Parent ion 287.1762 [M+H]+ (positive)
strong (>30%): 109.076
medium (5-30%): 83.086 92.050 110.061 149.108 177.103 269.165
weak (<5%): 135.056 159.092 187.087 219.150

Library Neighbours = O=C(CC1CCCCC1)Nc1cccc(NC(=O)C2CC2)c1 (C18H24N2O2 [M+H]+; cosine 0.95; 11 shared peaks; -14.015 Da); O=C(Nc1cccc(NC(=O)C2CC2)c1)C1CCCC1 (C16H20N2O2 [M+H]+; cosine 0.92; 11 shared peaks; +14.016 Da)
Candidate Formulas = C17H22N2O2 (+2.8 ppm), C15H27O3P (-3.0 ppm), C7H20F2N8O2 (+4.2 ppm); 17 CHNOPSFCl formulas within 10 ppm
Formula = C17H22N2O2
Fragments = 269.165 C17H21N2O+, 219.150 C13H19N2O+, 177.103 C10H13N2O+, 149.108 C9H13N2+, 110.061 C6H8NO+, 109.076 C6H9N2+, 92.050 C6H6N+, 83.086 C6H11+
Groups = amide; benzene ring
Smiles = O=C(Nc1cccc(NC(=O)C2CC2)c1)C1CCCCC1
Instrument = Bruker timsTOF Pro 2
Collision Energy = 40 eV
Ccs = 174.1
